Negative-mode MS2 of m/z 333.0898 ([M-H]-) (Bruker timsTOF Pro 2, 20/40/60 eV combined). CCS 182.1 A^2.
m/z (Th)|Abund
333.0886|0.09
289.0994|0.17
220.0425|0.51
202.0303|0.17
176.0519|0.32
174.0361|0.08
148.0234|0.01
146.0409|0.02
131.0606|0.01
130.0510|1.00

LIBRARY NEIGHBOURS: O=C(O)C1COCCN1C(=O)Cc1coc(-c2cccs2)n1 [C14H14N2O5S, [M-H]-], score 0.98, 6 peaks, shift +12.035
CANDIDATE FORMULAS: C16H15FN2O5 (+1.7 ppm), C11H15F5N2O4 (+5.6 ppm), C11H18N4O6S (+7.1 ppm); 92 CHNOPSFCl formulas within 10 ppm
FORMULA: C16H15FN2O5
FRAGMENTS: 289.0994 C15H14FN2O3-, 176.0519 C10H7FNO-, 174.0361 C10H5FNO-, 130.0510 C5H8NO3-
RDBE: 10
SMILES: O=C(O)C1COCCN1C(=O)Cc1coc(-c2ccc(F)cc2)n1
